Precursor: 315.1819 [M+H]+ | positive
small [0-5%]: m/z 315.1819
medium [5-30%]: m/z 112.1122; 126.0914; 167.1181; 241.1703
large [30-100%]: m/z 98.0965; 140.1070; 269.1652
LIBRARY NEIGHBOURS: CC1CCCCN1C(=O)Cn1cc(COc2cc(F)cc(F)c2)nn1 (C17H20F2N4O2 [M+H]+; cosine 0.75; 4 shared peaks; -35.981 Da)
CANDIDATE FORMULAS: C9H24ClFN8O (+0.2 ppm), C8H24FN8O2P (+0.8 ppm), C17H22N4O2 (+1.1 ppm), C11H28Cl2N6 (-2.0 ppm), C15H27N2O3P (-4.2 ppm); 14 CHNOPSFCl formulas within 5 ppm
FORMULA: C17H22N4O2
PRECURSOR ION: C17H23N4O2+
FRAGMENTS: 140.1070 C8H14NO+, 126.0914 C7H12NO+, 98.0965 C6H12N+
SMILES: CC1CCN(C(=O)Cn2cc(C(O)c3ccccc3)nn2)CC1
INSTRUMENT: Orbitrap ID-X
COLLISION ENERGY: NCE 15
